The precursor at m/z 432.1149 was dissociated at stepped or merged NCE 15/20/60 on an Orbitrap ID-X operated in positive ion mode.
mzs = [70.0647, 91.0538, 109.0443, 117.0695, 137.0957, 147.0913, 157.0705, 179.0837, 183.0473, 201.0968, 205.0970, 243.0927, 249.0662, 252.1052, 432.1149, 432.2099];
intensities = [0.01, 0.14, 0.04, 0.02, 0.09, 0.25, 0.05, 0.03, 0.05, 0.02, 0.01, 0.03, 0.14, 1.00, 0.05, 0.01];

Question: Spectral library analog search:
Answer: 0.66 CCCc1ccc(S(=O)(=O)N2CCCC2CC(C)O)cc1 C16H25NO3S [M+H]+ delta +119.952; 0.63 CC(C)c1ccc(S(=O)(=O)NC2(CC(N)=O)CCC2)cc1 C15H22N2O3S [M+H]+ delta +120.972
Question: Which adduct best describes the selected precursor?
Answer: [M+H]+
Question: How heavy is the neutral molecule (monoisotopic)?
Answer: 431.1070
Question: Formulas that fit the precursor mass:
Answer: C13H22N9O2PS2 (+0.2 ppm), C21H22ClN3O3S (+1.4 ppm), C13H25F4NO6S2 (+3.9 ppm), C16H22FN5O4S2 (-4.9 ppm), C14H25NO12S (-4.9 ppm); 123 CHNOPSFCl formulas within 5 ppm
Question: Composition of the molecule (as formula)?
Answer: C21H22ClN3O3S
Question: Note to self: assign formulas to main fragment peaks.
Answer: 252.1052 C13H18NO2S+, 183.0473 C9H11O2S+, 91.0538 C7H7+
Question: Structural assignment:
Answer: CCCc1ccc(S(=O)(=O)N2CCCC2c2nc(-c3ccc(Cl)cc3)no2)cc1
Question: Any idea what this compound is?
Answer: 3-(4-CHLOROPHENYL)-5-[1-(4-PROPYLBENZENESULFONYL)PYRROLIDIN-2-YL]-1,2,4-OXADIAZOLE
